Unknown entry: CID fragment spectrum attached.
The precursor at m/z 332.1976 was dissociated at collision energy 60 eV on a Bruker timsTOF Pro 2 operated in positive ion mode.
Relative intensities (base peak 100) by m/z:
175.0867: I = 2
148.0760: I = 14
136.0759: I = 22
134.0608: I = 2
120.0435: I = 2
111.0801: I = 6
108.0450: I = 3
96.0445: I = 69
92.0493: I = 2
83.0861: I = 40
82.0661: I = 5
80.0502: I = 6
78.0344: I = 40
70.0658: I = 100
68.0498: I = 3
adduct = [M+H]+
diagnostic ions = 70.0658 = pyrrolinium (proline/pyrrolidine immonium)
formula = C18H25N3O3
rdbe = 8
groups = amide, pyridine, pyrrolidine
smiles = O=C(CC1CCCC1)NCC(=O)N1CCC(Oc2ccccn2)C1
